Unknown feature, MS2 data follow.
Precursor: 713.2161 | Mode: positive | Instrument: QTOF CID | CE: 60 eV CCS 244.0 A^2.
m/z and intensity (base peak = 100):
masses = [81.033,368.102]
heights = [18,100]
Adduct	[2M+Na]+
Neutral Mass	345.1125
Precursor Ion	C34H32F2N6NaO8+
Fragments	368.102 C17H16FN3NaO4+; 81.033 C5H5O+
Formula	C17H16FN3O4
Rdbe	11
Groups	amide, benzene ring, furan, aryl fluoride
Smiles	CN(Cc1ccco1)C(=O)Cn1c(Cc2ccc(F)cc2)noc1=O
